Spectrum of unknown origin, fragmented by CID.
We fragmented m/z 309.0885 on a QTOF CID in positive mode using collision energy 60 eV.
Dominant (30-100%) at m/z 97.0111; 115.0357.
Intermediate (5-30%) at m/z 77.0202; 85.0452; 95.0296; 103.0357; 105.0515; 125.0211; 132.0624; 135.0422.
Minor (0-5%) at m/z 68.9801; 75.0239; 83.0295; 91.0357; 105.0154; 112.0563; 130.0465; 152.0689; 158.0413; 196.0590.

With [M+H]+ as the ion type, we get M = 309.0885 - 1.0073 = 308.0812.
Taking C12H15F3N2O2S from the 66 candidates at 10 ppm (+1.9 ppm error, RDBE 5).
Explained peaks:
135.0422 C6H6F3+, loss of C6H10N2O2S
132.0624 C6H8F2N+, loss of C6H8FNO2S
125.0211 C4H4F3O+, loss of C8H12N2OS
115.0357 C6H5F2+, loss of C6H11FN2O2S
105.0515 C5H7F2+, loss of C7H9FN2O2S
103.0357 C5H5F2+, loss of C7H11FN2O2S
97.0111 C5H5S+, loss of C7H11F3N2O2
77.0202 C3H3F2+, loss of C9H13FN2O2S
These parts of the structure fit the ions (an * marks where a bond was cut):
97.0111 *Cc1cccs1
Formula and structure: C12H15F3N2O2S; C1CC(O)(C(F)(F)F)CCN1C(=O)NCc1cccs1
